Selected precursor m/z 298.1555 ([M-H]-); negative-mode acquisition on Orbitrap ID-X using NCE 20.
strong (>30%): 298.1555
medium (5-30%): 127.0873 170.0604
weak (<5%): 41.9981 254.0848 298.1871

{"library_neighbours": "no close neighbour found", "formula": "C17H21N3O2", "fragments": "170.0604 C11H8NO-; 127.0873 C6H11N2O-", "diagnostic_ions": "41.9981 = cyanate", "smiles": "c1cc2cc(CCC(=O)N3CCCCC3C(N)=O)ccc2[nH]1"}
